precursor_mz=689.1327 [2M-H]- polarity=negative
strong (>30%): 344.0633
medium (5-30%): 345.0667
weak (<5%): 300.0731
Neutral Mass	345.0705
Formula	C14H19NO5S2
Precursor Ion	C28H37N2O10S4-
Fragments	344.0633 C14H18NO5S2-, 300.0731 C13H18NO3S2-
Rdbe	6
Smiles	C1CCCC(C(NS(=O)(=O)c2cc(C(=O)O)cs2)C2CC2)O1
Instrument	Bruker timsTOF Pro 2
Collision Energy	20 eV
Ccs	259.2
